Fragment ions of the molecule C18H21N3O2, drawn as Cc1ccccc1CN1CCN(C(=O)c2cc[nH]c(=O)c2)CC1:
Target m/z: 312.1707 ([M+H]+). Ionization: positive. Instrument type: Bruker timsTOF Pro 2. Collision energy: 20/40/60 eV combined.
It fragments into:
77.040, 8% = C6H5+; 79.055, 7% = C6H7+; 103.055, 7% = C8H7+; 105.071, 100% = C8H9+; 312.171, 19% = C18H22N3O2+
CCS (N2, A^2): 181.6
